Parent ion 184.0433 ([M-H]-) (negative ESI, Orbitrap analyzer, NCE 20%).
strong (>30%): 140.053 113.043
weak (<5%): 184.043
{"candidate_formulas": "C8H11NO2S (-2.6 ppm), C5H9F2NO4 (+3.3 ppm), C6H5F2N5 (-3.9 ppm)", "formula": "C8H11NO2S", "name": "4-tert-butyl-1,3-thiazole-5-carboxylic acid", "smiles": "CC(C)(C)c1ncsc1C(=O)O"}
